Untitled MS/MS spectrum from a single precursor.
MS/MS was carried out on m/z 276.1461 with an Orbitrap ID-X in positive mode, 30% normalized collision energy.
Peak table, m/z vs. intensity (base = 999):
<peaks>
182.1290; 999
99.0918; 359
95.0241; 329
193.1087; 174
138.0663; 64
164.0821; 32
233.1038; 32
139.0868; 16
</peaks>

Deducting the [M+H]+ adduct from the precursor gives 276.1461 - 1.0073 = 275.1388 Da.
Even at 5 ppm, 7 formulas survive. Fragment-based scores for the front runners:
C10H18FN5O3 -2.0 ppm, 90%
C13H17N5O2 +2.2 ppm, 100%
C11H22N3O3P -3.8 ppm, 90%
Fragment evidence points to C13H17N5O2; deviation +2.2 ppm, 8 rings plus double bonds.
So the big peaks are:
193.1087 C9H13N4O+, loss of C4H5NO
182.1290 C9H16N3O+, loss of C4H2N2O
138.0663 C6H8N3O+, loss of C7H10N2O
99.0918 C5H11N2+, loss of C8H7N3O2
95.0241 C4H3N2O+, loss of C9H15N3O
Proposed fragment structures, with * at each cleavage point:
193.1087 *CN1CCN(C(=O)c2cn[nH]c2)CC1
182.1290 *N1CCN(Cc2cc(C)on2)CC1
99.0918 *CN1CCN(*)CC1
95.0241 *C(=O)c1cn[nH]c1
Hence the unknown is Cc1cc(CN2CCN(C(=O)c3cn[nH]c3)CC2)no1, corresponding to C13H17N5O2.
